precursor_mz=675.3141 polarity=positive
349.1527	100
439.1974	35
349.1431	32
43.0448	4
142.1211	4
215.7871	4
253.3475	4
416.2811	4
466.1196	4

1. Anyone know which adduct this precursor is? [2M+Na]+
2. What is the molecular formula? C19H22N2O3
3. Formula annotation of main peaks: 349.1527 C19H22N2NaO3+
4. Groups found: amide; benzene ring; pyridine
5. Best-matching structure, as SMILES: Cc1ccccc1Oc1ccc(C(=O)NC2CCCOCC2)nc1
6. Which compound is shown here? 5-(2-methylphenoxy)-N-(oxepan-4-yl)pyridine-2-carboxamide
7. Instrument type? Bruker timsTOF Pro 2
8. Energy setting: 20 eV
9. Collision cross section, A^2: 268.8
